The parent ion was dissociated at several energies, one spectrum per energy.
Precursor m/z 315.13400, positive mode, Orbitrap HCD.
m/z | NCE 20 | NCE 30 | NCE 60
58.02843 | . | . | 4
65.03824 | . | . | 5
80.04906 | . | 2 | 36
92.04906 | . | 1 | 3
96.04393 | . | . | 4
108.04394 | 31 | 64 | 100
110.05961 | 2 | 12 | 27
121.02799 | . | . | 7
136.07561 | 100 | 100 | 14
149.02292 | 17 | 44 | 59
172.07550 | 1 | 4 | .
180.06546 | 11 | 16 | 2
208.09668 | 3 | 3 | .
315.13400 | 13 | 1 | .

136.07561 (C8H10NO+) dominates at low energy and 108.04394 (C6H6NO+) at high energy.
1. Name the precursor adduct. [M+H]+
2. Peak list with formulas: 180.06546 C9H10NO3+, 149.02292 C8H5O3+, 136.07561 C8H10NO+, 110.05961 C6H8NO+, 108.04394 C6H6NO+, 80.04906 C5H6N+
3. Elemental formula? C17H18N2O4
4. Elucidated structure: O=C(c1ccc2c(c1)OCO2)N(C)Cc1cccnc1OCC
5. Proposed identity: N-[(2-ETHOXYPYRIDIN-3-YL)METHYL]-N-METHYL-2H-1,3-BENZODIOXOLE-5-CARBOXAMIDE
